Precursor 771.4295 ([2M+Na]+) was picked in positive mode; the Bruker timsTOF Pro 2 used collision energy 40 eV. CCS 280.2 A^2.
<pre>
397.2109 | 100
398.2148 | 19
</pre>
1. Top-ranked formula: C21H30N2O4
2. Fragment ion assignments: 397.2109 C21H30N2NaO4+
